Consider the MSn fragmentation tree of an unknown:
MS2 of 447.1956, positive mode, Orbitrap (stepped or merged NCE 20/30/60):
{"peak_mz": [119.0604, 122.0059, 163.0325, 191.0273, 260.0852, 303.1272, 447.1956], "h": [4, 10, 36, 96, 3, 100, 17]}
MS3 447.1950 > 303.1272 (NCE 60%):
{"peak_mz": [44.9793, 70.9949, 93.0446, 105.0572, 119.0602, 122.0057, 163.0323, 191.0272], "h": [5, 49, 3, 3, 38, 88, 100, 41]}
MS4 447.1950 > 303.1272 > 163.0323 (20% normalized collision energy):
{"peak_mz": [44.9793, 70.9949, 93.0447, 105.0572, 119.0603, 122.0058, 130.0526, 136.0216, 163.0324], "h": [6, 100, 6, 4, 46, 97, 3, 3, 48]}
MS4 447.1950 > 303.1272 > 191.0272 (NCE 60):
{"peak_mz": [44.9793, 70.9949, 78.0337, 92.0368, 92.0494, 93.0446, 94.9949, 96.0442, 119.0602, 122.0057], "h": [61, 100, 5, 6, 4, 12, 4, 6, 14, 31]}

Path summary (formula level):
C24H27N6OS+ -(C9H8N2)-> C15H19N4OS+ -(C7H12N2O)-> C8H7N2S+
C24H27N6OS+ -(C9H8N2)-> C15H19N4OS+ -(C6H12N2)-> C9H7N2OS+
{"adduct": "[M+H]+", "formula": "C24H26N6OS", "smiles": "Cc1nc(-n2cccc2)sc1C(=O)N1CCN(CCn2ccnc2-c2ccccc2)CC1"}
